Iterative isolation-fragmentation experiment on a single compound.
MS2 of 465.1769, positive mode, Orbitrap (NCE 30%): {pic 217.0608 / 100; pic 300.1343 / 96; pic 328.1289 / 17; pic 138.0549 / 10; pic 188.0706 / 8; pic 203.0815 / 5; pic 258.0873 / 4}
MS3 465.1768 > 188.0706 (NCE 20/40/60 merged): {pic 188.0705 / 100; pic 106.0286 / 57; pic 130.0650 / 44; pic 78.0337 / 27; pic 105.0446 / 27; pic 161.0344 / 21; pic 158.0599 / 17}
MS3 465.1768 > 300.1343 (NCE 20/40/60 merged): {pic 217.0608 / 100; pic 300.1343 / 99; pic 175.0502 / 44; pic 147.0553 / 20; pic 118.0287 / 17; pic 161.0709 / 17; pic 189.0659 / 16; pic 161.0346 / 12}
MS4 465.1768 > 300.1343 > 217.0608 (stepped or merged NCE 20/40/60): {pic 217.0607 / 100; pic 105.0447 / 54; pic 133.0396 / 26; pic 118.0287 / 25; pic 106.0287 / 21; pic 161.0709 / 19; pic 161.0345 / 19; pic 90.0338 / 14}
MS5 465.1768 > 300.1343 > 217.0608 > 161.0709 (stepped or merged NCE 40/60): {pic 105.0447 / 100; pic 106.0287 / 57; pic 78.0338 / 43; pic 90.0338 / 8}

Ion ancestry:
C24H25N4O6+ -(C13H15N3O4)-> C11H10NO2+
C24H25N4O6+ -(C8H7NO3)-> C16H18N3O3+ -(C5H9N)-> C11H9N2O3+ -(C2O2)-> C9H9N2O+
The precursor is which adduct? [M+H]+
What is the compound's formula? C24H24N4O6
Structure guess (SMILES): CCn1c(=O)[nH]c2cc(C(=O)N3CCC(C(=O)Nc4ccc5c(c4)OCO5)CC3)ccc2c1=O
